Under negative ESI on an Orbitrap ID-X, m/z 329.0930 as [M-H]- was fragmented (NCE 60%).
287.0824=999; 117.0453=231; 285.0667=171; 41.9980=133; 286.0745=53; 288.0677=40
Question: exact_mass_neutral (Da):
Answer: 330.1004
Question: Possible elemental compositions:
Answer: C20H14N2O3 (-0.5 ppm), C7H17Cl2FN10 (+1.2 ppm), C12H18N4O5S (+1.5 ppm); 40 CHNOPSFCl formulas within 5 ppm
Question: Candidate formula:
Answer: C20H14N2O3
Question: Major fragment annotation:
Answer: 287.0824 C18H11N2O2-; 286.0745 C18H10N2O2-; 285.0667 C18H9N2O2-; 117.0453 C7H5N2-; 41.9980 CNO-
Question: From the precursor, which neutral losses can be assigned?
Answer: C2H2O (ketene) to 287.0824
Question: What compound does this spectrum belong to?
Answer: N-[2-(2-naphthyl)-1,3-dioxo-2,3-dihydro-1H-isoindol-5-yl]acetamide
Question: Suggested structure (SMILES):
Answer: CC(=O)Nc1ccc2c(c1)C(=O)N(c1ccc3ccccc3c1)C2=O
